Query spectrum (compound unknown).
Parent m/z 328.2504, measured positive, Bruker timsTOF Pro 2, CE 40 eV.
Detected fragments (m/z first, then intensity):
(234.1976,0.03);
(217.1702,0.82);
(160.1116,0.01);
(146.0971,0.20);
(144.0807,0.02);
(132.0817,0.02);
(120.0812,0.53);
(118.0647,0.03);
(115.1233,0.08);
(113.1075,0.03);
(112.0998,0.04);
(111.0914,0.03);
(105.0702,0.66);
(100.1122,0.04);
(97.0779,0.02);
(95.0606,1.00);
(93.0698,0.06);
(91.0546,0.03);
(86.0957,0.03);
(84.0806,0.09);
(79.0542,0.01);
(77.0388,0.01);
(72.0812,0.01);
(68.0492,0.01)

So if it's [M+H]+, the molecule itself is 328.2504 - 1.0073 = 327.2431 Da.
Within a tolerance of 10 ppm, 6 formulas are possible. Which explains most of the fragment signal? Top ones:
C16H30FN5O -1.0 ppm, 72%
C19H29N5 +2.5 ppm, 98%
C16H33N5S -7.8 ppm, 70%
Assigned: C19H29N5; ppm error +2.5; rings + double bonds 8.
Fragments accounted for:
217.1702 C14H21N2+, loss of C5H9N3
146.0971 C10H12N+, loss of C9H18N4
120.0812 C8H10N+, loss of C11H20N4
105.0702 C8H9+, loss of C11H21N5
95.0606 C5H7N2+, loss of C14H23N3
Observed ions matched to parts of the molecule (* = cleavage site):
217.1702 *Cc1ccccc1CN1CCN(CC)CC1
105.0702 *Cc1ccccc1C*
95.0606 *Cc1c[nH]nc1C
We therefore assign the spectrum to CCN1CCN(Cc2ccccc2CNCc2c[nH]nc2C)CC1, a compound of formula C19H29N5.
